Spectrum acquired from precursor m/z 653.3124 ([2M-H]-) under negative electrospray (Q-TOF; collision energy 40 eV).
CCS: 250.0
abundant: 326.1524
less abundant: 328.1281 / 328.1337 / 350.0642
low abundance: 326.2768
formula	C18H21N3O3
fragments	326.1524 C18H20N3O3-
rdbe	10
